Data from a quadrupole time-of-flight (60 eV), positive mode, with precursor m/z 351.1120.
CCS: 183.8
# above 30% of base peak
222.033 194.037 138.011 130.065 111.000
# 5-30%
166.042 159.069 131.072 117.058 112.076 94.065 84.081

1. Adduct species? [M+H]+
2. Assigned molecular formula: C17H19ClN2O4
3. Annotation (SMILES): C1CC(C(=O)O)CCN1C(=O)C1CCN(c2ccc(Cl)cc2)C1=O
